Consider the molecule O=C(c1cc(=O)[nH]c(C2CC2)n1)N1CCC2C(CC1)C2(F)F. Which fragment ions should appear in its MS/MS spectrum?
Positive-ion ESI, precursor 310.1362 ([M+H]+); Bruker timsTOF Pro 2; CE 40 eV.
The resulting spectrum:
minor (up to 5%) at m/z 81.071 [C6H9+] 148.094 [C7H12F2N+] 217.098 [C12H13N2O2+] 243.113 [C14H15N2O2+] 290.131 [C15H17FN3O2+].
intermediate (5 to 30%) at m/z 68.051 [C4H6N+] 108.082 163.051 [C8H7N2O2+] 192.078 [C9H10N3O2+] 193.098 203.118 231.114 [C13H15N2O2+] 242.129 [C14H16N3O+] 310.137 [C15H18F2N3O2+].
dominant (over 30%) at m/z 135.056 260.140 [C14H18N3O2+].
